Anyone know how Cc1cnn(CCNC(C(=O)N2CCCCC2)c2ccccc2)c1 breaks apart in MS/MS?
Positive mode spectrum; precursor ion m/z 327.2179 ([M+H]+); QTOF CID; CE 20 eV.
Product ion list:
214.134 100, 327.219 73, 174.128 19, 132.081 15, 245.165 7
